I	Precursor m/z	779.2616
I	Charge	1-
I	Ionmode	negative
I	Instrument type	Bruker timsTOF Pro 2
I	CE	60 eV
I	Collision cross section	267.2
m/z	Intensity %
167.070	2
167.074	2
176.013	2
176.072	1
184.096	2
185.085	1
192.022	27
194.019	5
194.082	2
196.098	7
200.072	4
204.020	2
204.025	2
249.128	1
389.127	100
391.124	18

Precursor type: [2M-H]-. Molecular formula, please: C20H23ClN2O4. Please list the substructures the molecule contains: carboxylic acid, amide, benzene ring, aryl chloride. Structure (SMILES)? Cc1nc(CNC(=O)CC2CCC(C(=O)O)CC2)oc1-c1ccc(Cl)cc1.
